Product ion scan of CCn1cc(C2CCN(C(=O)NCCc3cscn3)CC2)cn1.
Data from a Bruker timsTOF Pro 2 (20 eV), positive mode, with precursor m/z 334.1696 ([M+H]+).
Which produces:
112.022 4 C5H6NS+
155.028 57 C6H7N2OS+
180.150 100 C10H18N3+
206.129 6 C11H16N3O+
334.170 10 C16H24N5OS+
Collision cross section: 187.4
